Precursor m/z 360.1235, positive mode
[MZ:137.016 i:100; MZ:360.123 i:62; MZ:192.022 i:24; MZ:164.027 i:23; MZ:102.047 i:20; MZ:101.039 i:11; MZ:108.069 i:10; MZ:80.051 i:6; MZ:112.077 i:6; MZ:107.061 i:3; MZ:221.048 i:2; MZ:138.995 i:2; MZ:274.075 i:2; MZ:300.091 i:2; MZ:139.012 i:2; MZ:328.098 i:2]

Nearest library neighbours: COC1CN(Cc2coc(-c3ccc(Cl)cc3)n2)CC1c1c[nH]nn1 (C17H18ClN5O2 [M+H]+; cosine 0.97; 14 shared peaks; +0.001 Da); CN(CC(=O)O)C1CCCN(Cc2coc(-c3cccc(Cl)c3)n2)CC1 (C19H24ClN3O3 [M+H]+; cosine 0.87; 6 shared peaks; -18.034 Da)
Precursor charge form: [M+H]+
Exact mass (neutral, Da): 359.1149
Give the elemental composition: C17H18ClN5O2
Major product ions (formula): 192.022 C10H7ClNO+; 164.027 C9H7ClN+; 112.077 C6H10NO+; 108.069 C6H8N2+; 107.061 C6H7N2+; 80.051 C5H6N+
Molecular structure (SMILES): Clc1cccc(-c2nc(CN3CC(OC)C(c4c[nH]nn4)C3)co2)c1
Which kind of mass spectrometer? Bruker timsTOF Pro 2
Collision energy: 20/40/60 eV combined
Collision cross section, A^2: 186.6
